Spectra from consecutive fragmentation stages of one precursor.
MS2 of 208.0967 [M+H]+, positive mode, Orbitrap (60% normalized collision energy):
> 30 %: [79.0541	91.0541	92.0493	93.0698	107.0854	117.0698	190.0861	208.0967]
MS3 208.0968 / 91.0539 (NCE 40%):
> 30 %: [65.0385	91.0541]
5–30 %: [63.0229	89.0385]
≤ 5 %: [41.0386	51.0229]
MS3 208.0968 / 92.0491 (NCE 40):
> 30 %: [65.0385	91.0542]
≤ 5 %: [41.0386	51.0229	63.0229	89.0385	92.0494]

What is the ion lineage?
C11H14NO3+, minus C5H8O3 gives C6H6N+
Formula: C11H13NO3
Smiles: O=C(O)c1cc2c([nH]c1=O)CCCCC2
